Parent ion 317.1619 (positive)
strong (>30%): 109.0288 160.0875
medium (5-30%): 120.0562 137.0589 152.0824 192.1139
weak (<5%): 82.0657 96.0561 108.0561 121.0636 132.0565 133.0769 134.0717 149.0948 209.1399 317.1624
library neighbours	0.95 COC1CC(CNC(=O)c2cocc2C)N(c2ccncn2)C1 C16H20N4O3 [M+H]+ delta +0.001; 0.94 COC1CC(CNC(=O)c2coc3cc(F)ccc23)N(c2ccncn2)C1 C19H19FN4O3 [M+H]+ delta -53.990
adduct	[M+H]+
neutral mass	316.1535
formula	C16H20N4O3
fragments	192.1139 C10H14N3O+; 160.0875 C9H10N3+; 109.0288 C6H5O2+
groups	amide, methoxy, pyrrolidine, furan, pyrimidine
name	N-{[(2R,4R)-4-methoxy-1-(pyrimidin-4-yl)pyrrolidin-2-yl]methyl}-2-methylfuran-3-carboxamide
smiles	COC1CC(CNC(=O)c2ccoc2C)N(c2ccncn2)C1
instrument	Bruker timsTOF Pro 2
collision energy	40 eV
ccs	176.2
